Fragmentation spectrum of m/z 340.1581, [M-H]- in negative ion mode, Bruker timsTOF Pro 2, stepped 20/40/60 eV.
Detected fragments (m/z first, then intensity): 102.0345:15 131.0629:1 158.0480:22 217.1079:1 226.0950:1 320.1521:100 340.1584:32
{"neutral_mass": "341.1652", "precursor_ion": "C18H19FN5O-", "fragments": "320.1521 C18H18N5O-, 102.0345 C7H4N-", "formula": "C18H20FN5O", "rdbe": "11", "smiles": "Cn1cc(CN2CC(F)CC2CNC(=O)c2ccc(C#N)cc2)cn1"}
